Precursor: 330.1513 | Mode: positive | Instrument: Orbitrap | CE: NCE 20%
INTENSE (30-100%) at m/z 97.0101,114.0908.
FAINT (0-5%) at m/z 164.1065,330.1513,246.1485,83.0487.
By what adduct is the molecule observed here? [M+H]+. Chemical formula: C19H23NO2S. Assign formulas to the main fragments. 164.1065 C10H14NO+, 114.0908 C6H12NO+, 97.0101 C5H5S+. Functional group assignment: amide; benzene ring; thiophene. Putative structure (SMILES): O=C(CCc1ccccc1)N(Cc1cccs1)C1CCOCC1.
